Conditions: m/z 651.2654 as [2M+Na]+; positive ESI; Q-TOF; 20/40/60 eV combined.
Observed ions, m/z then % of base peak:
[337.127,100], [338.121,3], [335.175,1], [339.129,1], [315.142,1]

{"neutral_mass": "314.1379", "formula": "C16H18N4O3"}
